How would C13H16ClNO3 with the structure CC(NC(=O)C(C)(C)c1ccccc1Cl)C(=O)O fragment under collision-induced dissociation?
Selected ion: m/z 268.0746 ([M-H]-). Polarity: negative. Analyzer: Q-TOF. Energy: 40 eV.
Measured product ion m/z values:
Ion m/z;Relative intensity;annotation
71.014;0.04;C3H3O2-
114.019;0.27;C4H4NO3-
145.053;0.26;C9H7NO-
158.060;0.21;C10H8NO-
160.077;1.00;C10H10NO-
